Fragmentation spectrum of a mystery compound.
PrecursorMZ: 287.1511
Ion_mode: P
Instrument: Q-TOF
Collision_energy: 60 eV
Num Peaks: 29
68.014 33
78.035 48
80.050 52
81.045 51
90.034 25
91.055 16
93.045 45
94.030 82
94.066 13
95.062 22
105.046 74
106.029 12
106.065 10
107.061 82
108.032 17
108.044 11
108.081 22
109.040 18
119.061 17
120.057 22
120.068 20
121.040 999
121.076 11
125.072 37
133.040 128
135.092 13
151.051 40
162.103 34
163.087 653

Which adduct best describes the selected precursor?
[M+H]+
Neutral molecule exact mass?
286.1430
What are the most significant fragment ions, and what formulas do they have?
163.087 C9H11N2O+; 133.040 C7H5N2O+; 121.040 C6H5N2O+; 107.061 C6H7N2+; 105.046 C6H5N2+; 94.030 C5H4NO+; 81.045 C4H5N2+; 80.050 C5H6N+
Q: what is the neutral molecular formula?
C15H18N4O2
Detected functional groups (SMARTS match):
amide; pyridine; pyrazole
Inferred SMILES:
Cc1cc(NC(=O)c2cnn3c2CC(C)CC3)c[nH]c1=O
